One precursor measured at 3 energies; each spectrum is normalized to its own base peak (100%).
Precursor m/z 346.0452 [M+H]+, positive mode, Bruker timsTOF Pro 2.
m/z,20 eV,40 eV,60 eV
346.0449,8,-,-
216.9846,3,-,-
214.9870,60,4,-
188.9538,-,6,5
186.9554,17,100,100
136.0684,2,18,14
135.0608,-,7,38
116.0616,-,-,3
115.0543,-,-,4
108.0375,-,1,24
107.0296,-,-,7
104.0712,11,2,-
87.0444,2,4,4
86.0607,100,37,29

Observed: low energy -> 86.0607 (C4H8NO+) base peak; high energy -> 186.9554 (C7H5BrF+) base peak.
Q: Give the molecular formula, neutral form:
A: C14H17BrFNO3
Q: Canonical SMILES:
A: CC(Cc1ccc(F)c(Br)c1)C(=O)NCCCC(=O)O
